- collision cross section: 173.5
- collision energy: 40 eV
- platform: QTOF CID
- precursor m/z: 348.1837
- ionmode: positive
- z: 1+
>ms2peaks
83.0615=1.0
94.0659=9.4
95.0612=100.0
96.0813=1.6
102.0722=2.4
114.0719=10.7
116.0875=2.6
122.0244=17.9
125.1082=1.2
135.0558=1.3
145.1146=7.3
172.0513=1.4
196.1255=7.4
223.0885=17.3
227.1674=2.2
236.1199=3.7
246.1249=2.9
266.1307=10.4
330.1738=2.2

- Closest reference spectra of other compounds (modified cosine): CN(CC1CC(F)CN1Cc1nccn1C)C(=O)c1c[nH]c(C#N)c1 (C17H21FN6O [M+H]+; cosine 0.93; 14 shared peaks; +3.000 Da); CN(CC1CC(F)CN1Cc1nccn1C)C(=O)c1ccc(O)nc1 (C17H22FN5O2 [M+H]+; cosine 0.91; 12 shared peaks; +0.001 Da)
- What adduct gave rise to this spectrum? [M+H]+
- Monoisotopic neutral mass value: 347.1758
- Give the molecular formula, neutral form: C17H22FN5O2
- Any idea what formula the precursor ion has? C17H23FN5O2+
- Canonical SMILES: CN(CC1CC(F)CN1Cc1nccn1C)C(=O)c1cccnc1O
